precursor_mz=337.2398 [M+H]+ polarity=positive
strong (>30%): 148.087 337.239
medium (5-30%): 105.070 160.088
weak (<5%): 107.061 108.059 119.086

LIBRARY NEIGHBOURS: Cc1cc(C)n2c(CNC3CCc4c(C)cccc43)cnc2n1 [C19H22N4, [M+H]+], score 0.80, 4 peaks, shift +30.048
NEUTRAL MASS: 336.2314
FORMULA: C21H28N4
SMILES: Cc1cccc(C(NCc2cnc3nc(C)cc(C)n23)C(C)(C)C)c1
INSTRUMENT: Bruker timsTOF Pro 2
COLLISION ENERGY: 20/40/60 eV combined
CCS: 177.6
